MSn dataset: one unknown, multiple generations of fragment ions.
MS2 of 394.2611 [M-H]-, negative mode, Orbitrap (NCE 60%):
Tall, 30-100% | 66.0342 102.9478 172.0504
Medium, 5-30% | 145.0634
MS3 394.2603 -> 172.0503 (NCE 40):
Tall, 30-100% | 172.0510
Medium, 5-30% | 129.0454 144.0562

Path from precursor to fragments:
C23H32N5O- -(C14H26N2)-> C9H6N3O-
FORMULA	C23H33N5O
SMILES	c1ccn(C(CC(C)C)C(=O)Nc2ccc3c(c2)nc(C)n3CCCN(C)C)c1
NAME	N-{1-[3-(dimethylamino)propyl]-2-methyl-1H-benzimidazol-5-yl}-4-methyl-2-(1H-pyrrol-1-yl)pentanamide
